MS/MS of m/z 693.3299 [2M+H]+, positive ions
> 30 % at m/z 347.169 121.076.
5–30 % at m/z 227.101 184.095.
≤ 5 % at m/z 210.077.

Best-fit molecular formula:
C15H21F3N4O2
What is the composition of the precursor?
C30H43F6N8O4+
Major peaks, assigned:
347.169 C15H22F3N4O2+; 227.101 C8H14F3N2O2+; 121.076 C7H9N2+
Assigned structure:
O=C(NC1CCCc2cn[nH]c21)N1CCCC(O)(C(F)(F)F)CC1
Library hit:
4-hydroxy-N-(4,5,6,7-tetrahydro-1H-indazol-7-yl)-4-(trifluoromethyl)azepane-1-carboxamide
Instrument:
Bruker timsTOF Pro 2
Collision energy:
stepped 20/40/60 eV
CCS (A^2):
227.9
